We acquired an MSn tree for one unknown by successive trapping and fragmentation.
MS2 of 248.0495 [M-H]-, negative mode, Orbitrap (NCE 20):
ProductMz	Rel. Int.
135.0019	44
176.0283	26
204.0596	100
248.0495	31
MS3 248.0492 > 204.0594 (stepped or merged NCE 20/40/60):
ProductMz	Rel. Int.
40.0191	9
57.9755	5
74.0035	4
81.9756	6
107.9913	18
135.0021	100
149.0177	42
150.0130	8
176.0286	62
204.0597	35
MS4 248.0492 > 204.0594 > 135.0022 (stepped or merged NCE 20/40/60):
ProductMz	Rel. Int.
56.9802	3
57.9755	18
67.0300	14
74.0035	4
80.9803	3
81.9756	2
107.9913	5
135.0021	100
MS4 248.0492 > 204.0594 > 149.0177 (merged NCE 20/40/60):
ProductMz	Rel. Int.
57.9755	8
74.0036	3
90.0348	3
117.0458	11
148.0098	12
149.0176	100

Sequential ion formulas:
C11H10N3O2S- -(CO2)-> C10H10N3S- -(C4H7N)-> C6H3N2S-
C11H10N3O2S- -(CO2)-> C10H10N3S- -(C3H5N)-> C7H5N2S-
FORMULA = C11H11N3O2S
SMILES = O=C(O)C1CCCN1c1ncnc2sccc12
